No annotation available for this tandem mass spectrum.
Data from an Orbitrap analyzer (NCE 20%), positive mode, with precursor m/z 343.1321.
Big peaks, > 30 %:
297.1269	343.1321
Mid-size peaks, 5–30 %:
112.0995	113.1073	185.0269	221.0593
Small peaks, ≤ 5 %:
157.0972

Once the [M+H]+ adduct is accounted for, M = 343.1321 - 1.0073 = 342.1248 Da.
Of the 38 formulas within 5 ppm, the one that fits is C15H22N2O5S (-0.3 ppm, RDBE 6).
Key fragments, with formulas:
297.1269 C14H21N2O3S+, loss of formic acid (or H2O + CO) (CH2O2)
221.0593 C7H13N2O4S+, loss of C8H10O
185.0269 C8H9O3S+, loss of C7H14N2O2
113.1073 C6H13N2+, loss of C9H10O5S
112.0995 C6H12N2+, loss of C9H11O5S
Annotated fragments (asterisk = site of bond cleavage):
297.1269 *CN1CCCN(S(=O)(=O)c2ccc(OC)c(C)c2)CC1
221.0593 *S(=O)(=O)N1CCCN(CC(=O)O)CC1
185.0269 *S(=O)(=O)c1ccc(OC)c(C)c1
113.1073 *CN1CCCN(*)CC1
Compound: COc1ccc(S(=O)(=O)N2CCCN(CC(=O)O)CC2)cc1C; Formula: C15H22N2O5S
